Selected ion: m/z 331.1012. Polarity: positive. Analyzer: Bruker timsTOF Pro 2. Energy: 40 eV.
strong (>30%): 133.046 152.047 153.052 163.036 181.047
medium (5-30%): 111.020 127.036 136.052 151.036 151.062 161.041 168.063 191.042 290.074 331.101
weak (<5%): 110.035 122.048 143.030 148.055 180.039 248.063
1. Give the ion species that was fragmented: [M+H]+
2. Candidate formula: C16H12F2N4O2
3. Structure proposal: COc1cc(-c2noc(C3CC3c3ccc(F)cc3F)n2)ncn1
